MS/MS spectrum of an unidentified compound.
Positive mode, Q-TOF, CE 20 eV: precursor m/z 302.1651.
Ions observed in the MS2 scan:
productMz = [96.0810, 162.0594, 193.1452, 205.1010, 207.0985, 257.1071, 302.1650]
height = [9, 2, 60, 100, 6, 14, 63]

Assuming [M+H]+, subtracting the adduct gives 302.1651 - 1.0073 = 301.1578 Da for the neutral.
Formula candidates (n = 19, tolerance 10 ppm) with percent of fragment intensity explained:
C10H17F2N9 +1.1 ppm, 100%
C12H23N5O2S +1.9 ppm, 100%
C13H24N3O3P +7.6 ppm, 100%
C12H23N5O2S and C10H17F2N9 tie on the fragments. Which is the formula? C12H23N5O2S (+1.9 ppm, RDBE 4).
Fragment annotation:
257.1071 C10H17N4O2S+, loss of dimethylamine or ethylamine (C2H7N)
205.1010 C8H17N2O2S+, loss of C4H7N3
193.1452 C10H17N4+, loss of C2H7NO2S
96.0810 C6H10N+, loss of C6H14N4O2S
Note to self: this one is n1cnn(CC)c1CN1CCCC(S(=O)(=O)N(C)C)C1, C12H23N5O2S.
